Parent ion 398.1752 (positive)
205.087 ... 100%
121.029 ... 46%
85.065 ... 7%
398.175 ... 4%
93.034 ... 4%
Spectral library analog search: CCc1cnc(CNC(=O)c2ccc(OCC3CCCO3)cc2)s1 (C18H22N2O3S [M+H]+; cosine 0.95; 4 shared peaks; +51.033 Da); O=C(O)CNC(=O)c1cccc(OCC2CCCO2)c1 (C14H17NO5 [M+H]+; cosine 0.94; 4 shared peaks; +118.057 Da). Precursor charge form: [M+H]+. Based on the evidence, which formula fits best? C18H27N3O5S. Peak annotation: 205.087 C12H13O3+; 121.029 C7H5O2+; 93.034 C6H5O+; 85.065 C5H9O+. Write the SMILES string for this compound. CN(C)S(=O)(=O)N1CCN(C(=O)c2ccc(OCC3CCCO3)cc2)CC1. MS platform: Bruker timsTOF Pro 2. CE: 20/40/60 eV combined. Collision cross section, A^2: 199.8.
